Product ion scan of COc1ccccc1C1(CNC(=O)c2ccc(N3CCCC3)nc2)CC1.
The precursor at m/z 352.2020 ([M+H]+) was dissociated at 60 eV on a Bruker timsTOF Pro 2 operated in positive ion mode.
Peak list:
++, 5-30%: 119.061 [C7H7N2+] 120.069 [C7H8N2+] 175.086 [C10H11N2O+] 190.098 [C10H12N3O+] 192.114 [C10H14N3O+] | +++, >30%: 147.092 [C9H11N2+] 148.100 [C9H12N2+] 150.067 [C7H8N3O+]
Ion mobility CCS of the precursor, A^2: 194.5
